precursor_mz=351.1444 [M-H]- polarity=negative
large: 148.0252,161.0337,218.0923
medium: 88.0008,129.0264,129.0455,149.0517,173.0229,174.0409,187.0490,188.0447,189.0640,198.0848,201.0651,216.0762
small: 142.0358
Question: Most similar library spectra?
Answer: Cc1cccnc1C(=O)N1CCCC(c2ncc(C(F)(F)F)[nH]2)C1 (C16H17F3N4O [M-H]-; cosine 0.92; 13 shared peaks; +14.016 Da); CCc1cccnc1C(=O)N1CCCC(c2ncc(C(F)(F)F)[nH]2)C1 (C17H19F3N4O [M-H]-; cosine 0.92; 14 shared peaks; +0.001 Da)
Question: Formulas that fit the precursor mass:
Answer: C14H29ClN4S2 (-1.5 ppm), C14H20F4N4O2 (-1.6 ppm), C17H19F3N4O (+1.6 ppm), C17H27F3S2 (+3.0 ppm), C12H26ClN6O2P (-7.6 ppm); 63 CHNOPSFCl formulas within 10 ppm
Question: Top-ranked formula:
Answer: C17H19F3N4O
Question: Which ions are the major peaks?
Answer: 218.0923 C9H11F3N3-, 161.0337 C6H4F3N2-, 148.0252 C5H3F3N2-
Question: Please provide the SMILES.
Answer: CCc1cnccc1C(=O)N1CCCC(c2ncc(C(F)(F)F)[nH]2)C1
Question: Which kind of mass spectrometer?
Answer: Bruker timsTOF Pro 2
Question: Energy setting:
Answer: 60 eV
Question: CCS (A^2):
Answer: 179.3
